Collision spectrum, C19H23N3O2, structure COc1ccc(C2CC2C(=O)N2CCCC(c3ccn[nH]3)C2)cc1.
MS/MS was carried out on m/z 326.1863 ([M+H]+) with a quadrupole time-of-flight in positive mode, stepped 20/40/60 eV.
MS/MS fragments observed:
+++ (above 30% of base peak): 152.1190 160.0529 175.0761 326.1867
++ (5-30%): 91.0545 115.0549 123.0923 131.0498 132.0573 142.0419 144.0574 147.0810 150.1031 157.0654
+ (below 5%): 135.0922
CCS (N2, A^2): 183.1
